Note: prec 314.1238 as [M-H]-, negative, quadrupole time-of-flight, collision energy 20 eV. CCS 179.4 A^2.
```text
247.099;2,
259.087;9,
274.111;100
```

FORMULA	C13H16F3N5O
SMILES	Cc1cc(C(=O)NC(c2c(C)nn(C)c2C)C(F)(F)F)[nH]n1
